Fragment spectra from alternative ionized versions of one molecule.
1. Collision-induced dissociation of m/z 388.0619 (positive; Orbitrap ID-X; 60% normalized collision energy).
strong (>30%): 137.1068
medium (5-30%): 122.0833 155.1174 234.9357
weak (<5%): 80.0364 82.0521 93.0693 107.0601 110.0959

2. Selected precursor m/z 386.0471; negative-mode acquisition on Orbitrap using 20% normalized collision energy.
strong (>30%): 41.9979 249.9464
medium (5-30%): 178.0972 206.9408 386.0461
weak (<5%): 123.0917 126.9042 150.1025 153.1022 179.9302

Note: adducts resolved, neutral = 387.0546 from 388.0619 as [M+H]+, 387.0544 from 386.0471 as [M-H]-.
Formula: C13H18IN5O
Fragments: from the [M+H]+ precursor, 234.9357 C5H4IN2O+; 137.1068 C8H13N2+; 122.0833 C7H10N2+; 80.0364 C4H4N2+
Smiles: c1(C(=O)NCc2cc(C(C)(C)C)n[nH]2)c(I)cnn1C
Name: N-[(5-tert-butyl-1H-pyrazol-3-yl)methyl]-4-iodo-1-methyl-1H-pyrazole-5-carboxamide
